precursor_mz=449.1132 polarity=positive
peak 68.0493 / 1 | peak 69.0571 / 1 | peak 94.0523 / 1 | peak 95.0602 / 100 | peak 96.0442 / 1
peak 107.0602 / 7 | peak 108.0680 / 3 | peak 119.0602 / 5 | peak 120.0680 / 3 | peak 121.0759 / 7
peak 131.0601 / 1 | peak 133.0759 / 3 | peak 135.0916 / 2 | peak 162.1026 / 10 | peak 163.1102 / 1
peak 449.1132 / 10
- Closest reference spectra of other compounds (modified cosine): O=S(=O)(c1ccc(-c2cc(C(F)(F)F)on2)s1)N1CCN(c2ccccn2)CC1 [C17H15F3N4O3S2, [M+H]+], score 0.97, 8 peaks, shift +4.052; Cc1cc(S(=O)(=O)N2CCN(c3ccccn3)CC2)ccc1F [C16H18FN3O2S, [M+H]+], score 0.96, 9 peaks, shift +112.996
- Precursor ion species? [M+H]+
- What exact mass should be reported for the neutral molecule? 448.1061
- Elemental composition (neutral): C20H24N4O2S3
- Inferred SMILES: CC(C)(C)c1csc(-c2csc(S(=O)(=O)N3CCN(c4ccccn4)CC3)c2)n1
- What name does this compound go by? 1-{[4-(4-TERT-BUTYL-1,3-THIAZOL-2-YL)THIOPHEN-2-YL]SULFONYL}-4-(PYRIDIN-2-YL)PIPERAZINE
- Which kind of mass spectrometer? Orbitrap ID-X
- Which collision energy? NCE 45%
